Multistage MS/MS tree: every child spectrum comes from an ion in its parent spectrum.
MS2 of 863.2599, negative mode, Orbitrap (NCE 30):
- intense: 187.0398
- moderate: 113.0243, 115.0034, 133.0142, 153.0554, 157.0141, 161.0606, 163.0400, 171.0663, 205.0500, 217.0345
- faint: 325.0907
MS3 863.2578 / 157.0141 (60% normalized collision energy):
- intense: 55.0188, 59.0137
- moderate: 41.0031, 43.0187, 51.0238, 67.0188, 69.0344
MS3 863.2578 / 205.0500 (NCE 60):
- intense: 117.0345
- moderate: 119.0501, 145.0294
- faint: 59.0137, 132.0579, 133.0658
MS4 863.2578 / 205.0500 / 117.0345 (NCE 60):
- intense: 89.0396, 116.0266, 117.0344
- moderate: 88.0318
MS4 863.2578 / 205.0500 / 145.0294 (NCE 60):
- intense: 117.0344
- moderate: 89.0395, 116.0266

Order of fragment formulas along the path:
C40H47O21-, minus C29H38O17 gives C11H9O4-, minus C3H4O3 gives C8H5O-
C40H47O21-, minus C29H38O17 gives C11H9O4-, minus C2H4O2 gives C9H5O2-
- Which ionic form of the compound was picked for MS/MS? [M-H]-
- Determine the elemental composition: C40H48O21
- Class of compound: Organic acids and derivatives > Carboxylic acids and derivatives > Pentacarboxylic acids and derivatives
- Can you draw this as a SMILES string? CC(C)CC1(C(=O)OCc2ccc(OC3OC(CO)C(O)C(O)C3O)cc2)CC(=O)OC(C(=O)O)CC(=O)OCC2OC(O1)C(OC(=O)C=Cc1ccc(O)cc1)C(O)C2O
